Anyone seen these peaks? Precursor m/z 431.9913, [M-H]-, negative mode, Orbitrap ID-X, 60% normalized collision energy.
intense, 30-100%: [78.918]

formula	C19H16BrNO4S
smiles	Brc1ccc(S(=O)(=O)NC(Cc2ccccc2)C(=O)O)c2ccccc12
